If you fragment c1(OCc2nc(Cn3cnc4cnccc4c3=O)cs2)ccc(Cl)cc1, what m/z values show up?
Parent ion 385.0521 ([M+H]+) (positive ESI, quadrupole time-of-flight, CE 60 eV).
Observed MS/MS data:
mz|Height (%)|assignment
67.042|2|
70.996|3|
84.003|10|
105.046|2|
110.007|83|C5H4NS+
111.013|94|C5H5NS+
113.016|4|
119.048|3|
132.056|8|C7H6N3+
133.041|3|
141.010|3|C7H6ClO+
148.051|100|C7H6N3O+
161.059|11|
186.067|11|
187.063|13|
199.063|3|
200.070|3|
202.035|2|
225.078|3|
258.058|13|
Collision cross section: 176.3
